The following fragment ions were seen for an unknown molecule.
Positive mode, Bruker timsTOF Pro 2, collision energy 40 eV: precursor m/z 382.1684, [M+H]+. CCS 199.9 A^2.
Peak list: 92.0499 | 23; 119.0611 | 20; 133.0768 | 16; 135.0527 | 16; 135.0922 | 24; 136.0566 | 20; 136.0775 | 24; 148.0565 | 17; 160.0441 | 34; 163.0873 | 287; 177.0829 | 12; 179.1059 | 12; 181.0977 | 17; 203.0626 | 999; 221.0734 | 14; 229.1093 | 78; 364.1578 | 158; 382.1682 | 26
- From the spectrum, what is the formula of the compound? C20H20FN5O2
- Substructure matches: amide, aniline nitrogen, benzene ring, pyridine, morpholine, pyrazole, aryl fluoride
- Molecular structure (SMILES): C1COCCN1c1ccc(NC(=O)c2ccn(-c3ccc(F)cc3C)n2)nc1
